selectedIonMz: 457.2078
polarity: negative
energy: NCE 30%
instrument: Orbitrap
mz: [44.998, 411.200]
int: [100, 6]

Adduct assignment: [M+HCOO]-
Formula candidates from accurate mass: C21H32O8 (-0.3 ppm), C13H27F3N10S (+0.7 ppm), C19H38Cl2N2OS (+3.4 ppm); 46 CHNOPSFCl formulas within 5 ppm
Candidate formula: C21H32O8
Natural-product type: Terpenoids / Sesquiterpenoids / Germacrane sesquiterpenoids
Best-matching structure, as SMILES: CC1=CCC(OC2OC(CO)C(O)C(O)C2O)C(C)=CC2OC(=O)C(C)C2CC1
What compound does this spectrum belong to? sonchuside A
